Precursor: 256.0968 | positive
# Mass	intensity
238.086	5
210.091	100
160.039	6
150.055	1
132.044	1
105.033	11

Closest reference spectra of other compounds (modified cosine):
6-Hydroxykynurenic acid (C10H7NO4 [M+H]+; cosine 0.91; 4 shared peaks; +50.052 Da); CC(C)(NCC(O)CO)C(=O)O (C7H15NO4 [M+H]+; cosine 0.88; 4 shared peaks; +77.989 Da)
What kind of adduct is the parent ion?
[M+H]+
Which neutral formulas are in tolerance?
C15H13NO3 (-0.1 ppm), C13H15F2NS (+0.8 ppm), C7H15ClFN5O2 (-1.2 ppm), C10H14ClN5O (+3.3 ppm); 12 CHNOPSFCl formulas within 5 ppm
Molecular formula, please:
C15H13NO3
Which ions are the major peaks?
238.086 C15H12NO2+; 210.091 C14H12NO+; 160.039 C9H6NO2+; 105.033 C7H5O+
What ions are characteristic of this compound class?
105.033 = benzoyl
Into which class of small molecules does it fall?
Benzenoids > Benzene and substituted derivatives > Benzophenones
Which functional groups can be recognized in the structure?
carboxylic acid, ketone, aniline nitrogen, benzene ring
Inferred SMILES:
Nc1c(CC(=O)O)cccc1C(=O)c1ccccc1
Common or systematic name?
Amfenac
Which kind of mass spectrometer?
Orbitrap ID-X
Which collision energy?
30% (normalized)
